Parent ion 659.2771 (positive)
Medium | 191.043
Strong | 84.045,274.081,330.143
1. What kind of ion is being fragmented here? [2M+H]+
2. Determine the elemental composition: C15H18F3N3O2
3. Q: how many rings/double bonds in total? 7
4. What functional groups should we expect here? amide, lactam, pyridine, trifluoromethyl
5. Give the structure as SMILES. CC(C)(C)N1CC(NC(=O)c2ccncc2C(F)(F)F)CC1=O
6. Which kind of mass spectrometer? Bruker timsTOF Pro 2
7. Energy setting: 20/40/60 eV combined
8. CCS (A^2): 233.0
